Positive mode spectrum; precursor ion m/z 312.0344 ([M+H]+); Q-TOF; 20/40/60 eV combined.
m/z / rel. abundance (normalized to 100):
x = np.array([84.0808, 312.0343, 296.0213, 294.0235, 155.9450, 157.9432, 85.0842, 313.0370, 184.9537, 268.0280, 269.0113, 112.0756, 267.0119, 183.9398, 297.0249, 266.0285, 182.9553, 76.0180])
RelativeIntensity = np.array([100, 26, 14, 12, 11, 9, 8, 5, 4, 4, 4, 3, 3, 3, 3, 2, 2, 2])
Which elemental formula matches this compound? C12H14BrN3O2
Suggested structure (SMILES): O=C(NC1CCCCNC1=O)c1ccc(Br)cn1
Record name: 5-bromo-N-(2-oxoazepan-3-yl)pyridine-2-carboxamide
